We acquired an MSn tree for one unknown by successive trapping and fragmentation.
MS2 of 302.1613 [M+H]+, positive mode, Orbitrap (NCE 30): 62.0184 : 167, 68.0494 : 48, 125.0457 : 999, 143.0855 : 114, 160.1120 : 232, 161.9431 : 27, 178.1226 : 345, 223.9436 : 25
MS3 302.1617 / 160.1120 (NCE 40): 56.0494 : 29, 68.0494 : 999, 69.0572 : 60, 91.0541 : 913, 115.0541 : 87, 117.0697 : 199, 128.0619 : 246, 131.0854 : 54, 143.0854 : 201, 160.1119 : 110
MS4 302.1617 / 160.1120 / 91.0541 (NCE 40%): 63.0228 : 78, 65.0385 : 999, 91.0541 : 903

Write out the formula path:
C15H20N5O2+, minus C4H6N4O2 gives C11H14N+, minus C4H7N gives C7H7+
- State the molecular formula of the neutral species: C15H19N5O2
- Annotation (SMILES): Cn1nncc1NC(=O)N1CC(O)C(Cc2ccccc2)C1
